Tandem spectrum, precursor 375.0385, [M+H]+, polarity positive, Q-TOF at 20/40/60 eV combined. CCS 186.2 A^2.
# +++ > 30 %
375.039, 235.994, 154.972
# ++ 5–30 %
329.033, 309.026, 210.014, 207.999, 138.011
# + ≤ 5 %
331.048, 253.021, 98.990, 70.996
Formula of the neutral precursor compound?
C15H13ClF2N2O3S
What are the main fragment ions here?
331.048 C14H14ClF2N2OS+; 329.033 C14H12ClF2N2OS+; 309.026 C14H11ClFN2OS+; 210.014 C10H9ClNS+; 207.999 C10H7ClNS+
Identify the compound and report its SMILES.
Cc1nc(-c2ccc(Cl)cc2)sc1C(=O)NC(CC(F)F)C(=O)O
